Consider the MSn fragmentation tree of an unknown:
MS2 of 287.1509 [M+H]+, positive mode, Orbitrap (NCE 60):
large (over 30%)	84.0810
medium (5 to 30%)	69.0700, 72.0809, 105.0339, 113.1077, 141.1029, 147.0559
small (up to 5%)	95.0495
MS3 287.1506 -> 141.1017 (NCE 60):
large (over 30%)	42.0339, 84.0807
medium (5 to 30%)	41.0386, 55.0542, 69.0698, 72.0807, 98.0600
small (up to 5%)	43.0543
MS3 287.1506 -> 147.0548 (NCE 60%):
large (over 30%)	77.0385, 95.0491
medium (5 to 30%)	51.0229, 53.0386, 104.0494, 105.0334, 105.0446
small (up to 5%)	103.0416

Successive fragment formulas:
C15H19N4O2+ -(C8H6N2O)-> C7H13N2O+
C15H19N4O2+ -(C7H12N2O)-> C8H7N2O+
1. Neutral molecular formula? C15H18N4O2
2. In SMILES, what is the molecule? CC1(C)CNC(=O)C1NCc1nnc(-c2ccccc2)o1
3. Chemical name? 4,4-dimethyl-3-{[(5-phenyl-1,3,4-oxadiazol-2-yl)methyl]amino}pyrrolidin-2-one
